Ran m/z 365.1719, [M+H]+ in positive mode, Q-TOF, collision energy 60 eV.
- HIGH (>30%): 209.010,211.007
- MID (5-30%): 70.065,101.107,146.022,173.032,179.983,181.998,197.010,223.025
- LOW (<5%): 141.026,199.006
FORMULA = C16H24ClF3N4
SMILES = CC(C)C(CNc1ncc(C(F)(F)F)cc1Cl)N1CCN(C)CC1
